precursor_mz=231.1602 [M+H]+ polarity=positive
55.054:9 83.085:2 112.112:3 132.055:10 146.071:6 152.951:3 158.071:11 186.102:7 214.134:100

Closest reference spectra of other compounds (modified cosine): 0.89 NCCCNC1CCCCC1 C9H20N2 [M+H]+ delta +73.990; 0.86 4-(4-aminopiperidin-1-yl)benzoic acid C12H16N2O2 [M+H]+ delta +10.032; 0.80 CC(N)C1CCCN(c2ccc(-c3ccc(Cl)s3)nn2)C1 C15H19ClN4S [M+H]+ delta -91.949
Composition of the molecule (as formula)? C13H18N4
Which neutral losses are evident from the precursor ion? H3N (ammonia) to 214.134
SMILES: C1CN(c2ccc(C#N)nc2)CCC1CCN
Instrument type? Orbitrap ID-X
Collision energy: NCE 30%
